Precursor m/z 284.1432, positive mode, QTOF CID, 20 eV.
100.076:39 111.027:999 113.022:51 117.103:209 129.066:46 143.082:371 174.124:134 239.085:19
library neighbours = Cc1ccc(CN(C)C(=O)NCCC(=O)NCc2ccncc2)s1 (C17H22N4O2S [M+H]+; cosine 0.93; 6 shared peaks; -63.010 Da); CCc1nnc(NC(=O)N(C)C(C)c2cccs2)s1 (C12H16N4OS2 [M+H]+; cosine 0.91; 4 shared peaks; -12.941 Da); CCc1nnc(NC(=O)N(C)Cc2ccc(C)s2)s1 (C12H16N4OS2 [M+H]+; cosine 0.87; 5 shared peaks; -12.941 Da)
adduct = [M+H]+
formula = C13H21N3O2S
smiles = Cc1ccc(CN(C)C(=O)NCCC(=O)N(C)C)s1
name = N,N-dimethyl-3-({methyl[(5-methylthiophen-2-yl)methyl]carbamoyl}amino)propanamide
